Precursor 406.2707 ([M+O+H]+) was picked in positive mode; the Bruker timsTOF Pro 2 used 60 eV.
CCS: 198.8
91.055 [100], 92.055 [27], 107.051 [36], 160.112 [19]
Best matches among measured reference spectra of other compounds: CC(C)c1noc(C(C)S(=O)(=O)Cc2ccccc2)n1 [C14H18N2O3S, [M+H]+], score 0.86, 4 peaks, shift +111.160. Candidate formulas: C22H35N3O3 (+1.7 ppm), C16H36N7O2P (+4.4 ppm), C20H32FN7 (-4.7 ppm), C19H39N3O3S (-6.9 ppm); 22 CHNOPSFCl formulas within 10 ppm. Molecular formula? C22H35N3O3. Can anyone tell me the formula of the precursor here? C22H36N3O4+. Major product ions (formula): 160.112 C11H14N+, 107.051 C7H7O+, 91.055 C7H7+. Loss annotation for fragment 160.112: C11H22N2O4. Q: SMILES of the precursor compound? CC1CN(Cc2ccccc2)CC(C)C1NC(=O)N1CCC(OCCO)CC1.
